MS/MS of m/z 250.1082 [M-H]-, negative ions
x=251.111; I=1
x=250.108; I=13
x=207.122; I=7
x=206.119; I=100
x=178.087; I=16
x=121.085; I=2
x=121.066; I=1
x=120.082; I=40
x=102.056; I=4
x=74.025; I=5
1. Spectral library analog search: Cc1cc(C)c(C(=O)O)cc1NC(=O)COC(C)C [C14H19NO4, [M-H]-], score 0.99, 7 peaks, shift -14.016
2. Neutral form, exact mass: 251.1158
3. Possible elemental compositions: C13H17NO4 (-1.1 ppm), C7H18N5O3P (+3.0 ppm), C14H13N5 (-6.4 ppm); 10 CHNOPSFCl formulas within 10 ppm
4. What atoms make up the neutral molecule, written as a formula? C13H17NO4
5. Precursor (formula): C13H16NO4-
6. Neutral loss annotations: CO2 (carbon dioxide) to 206.119
7. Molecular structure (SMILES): CCOCC(=O)Nc1cc(C(=O)O)c(C)cc1C
8. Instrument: Bruker timsTOF Pro 2
9. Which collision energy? 20/40/60 eV combined
10. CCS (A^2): 163.8
